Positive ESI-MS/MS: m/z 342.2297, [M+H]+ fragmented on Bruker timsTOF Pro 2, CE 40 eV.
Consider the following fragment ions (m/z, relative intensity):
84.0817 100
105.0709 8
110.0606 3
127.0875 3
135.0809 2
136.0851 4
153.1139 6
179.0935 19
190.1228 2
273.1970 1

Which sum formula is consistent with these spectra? C19H27N5O
Annotated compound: N-[2-methyl-2-(4-methylphenyl)propyl]-3-(1H-1,2,4-triazol-1-yl)piperidine-1-carboxamide
Structure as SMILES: N1(C(=O)NCC(C)(C)c2ccc(C)cc2)CCCC(n2cncn2)C1
